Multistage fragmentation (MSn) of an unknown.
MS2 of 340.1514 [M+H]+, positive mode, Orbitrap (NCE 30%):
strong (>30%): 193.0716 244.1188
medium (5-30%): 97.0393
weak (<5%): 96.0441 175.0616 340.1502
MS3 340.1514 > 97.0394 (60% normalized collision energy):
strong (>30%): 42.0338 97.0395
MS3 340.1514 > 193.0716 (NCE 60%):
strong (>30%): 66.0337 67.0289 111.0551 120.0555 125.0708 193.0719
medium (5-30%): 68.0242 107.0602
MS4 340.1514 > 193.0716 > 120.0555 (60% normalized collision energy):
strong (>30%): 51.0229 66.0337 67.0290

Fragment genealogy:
C16H18N7O2+ -(C12H13N5O)-> C4H5N2O+
Formula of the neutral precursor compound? C16H17N7O2
Structure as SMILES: Cc1cc(C)n2nc(C(=O)N3CCC(Oc4ncccn4)C3)nc2n1
